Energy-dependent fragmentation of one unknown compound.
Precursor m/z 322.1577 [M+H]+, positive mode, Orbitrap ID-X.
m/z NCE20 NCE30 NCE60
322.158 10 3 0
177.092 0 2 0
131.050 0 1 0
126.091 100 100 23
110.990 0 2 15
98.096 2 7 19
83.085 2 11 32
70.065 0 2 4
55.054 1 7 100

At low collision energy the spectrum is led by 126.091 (C7H12NO+); at high energy, 55.054 (C4H7+) takes over.
Fragmentation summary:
126.091 C7H12NO+; 110.990 C5H3OS+; 98.096 C6H12N+; 83.085 C6H11+; 55.054 C4H7+
Predicted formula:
C16H23N3O2S
Name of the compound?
1-{[4-(2-thienylcarbonyl)-1-piperazinyl]carbonyl}azepane
Compound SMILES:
O=C(N1CCCCCC1)N1CCN(C(=O)c2cccs2)CC1
